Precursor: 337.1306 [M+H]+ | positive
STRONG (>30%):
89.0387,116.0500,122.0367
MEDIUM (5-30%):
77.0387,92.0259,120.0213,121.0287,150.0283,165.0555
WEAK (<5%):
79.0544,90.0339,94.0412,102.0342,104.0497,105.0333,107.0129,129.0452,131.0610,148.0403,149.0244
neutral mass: 336.1222
candidate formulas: C12H21ClF4N2O2 (+1.7 ppm), C18H16N4O3 (+3.2 ppm), C10H21ClN8OS (-4.3 ppm), C9H19F3N4O6 (-7.0 ppm), C17H20O7 (+7.2 ppm); 65 CHNOPSFCl formulas within 10 ppm
formula: C18H16N4O3
diagnostic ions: 77.0387 = phenyl
rdbe: 13
smiles: COc1cccc(-c2nnc(NCc3cccc(C#N)c3)o2)c1OC
instrument: Bruker timsTOF Pro 2
collision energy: 60 eV
ccs: 185.1
